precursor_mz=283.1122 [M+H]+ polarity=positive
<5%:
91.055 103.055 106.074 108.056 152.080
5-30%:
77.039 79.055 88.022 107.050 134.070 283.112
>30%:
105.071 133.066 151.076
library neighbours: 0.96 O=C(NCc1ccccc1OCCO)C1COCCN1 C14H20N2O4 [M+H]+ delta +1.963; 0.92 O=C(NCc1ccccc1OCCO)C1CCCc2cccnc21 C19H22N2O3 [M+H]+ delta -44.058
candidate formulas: C13H18N2O3S (+3.9 ppm), C9H18N2O8 (-4.9 ppm), C10H22N2O3S2 (-8.0 ppm); 30 CHNOPSFCl formulas within 10 ppm
formula: C13H18N2O3S
smiles: O=C(NCc1ccccc1OCCO)C1CSCN1
name: N-{[2-(2-hydroxyethoxy)phenyl]methyl}-1,3-thiazolidine-4-carboxamide
instrument: Bruker timsTOF Pro 2
collision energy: stepped 20/40/60 eV
ccs: 162.7
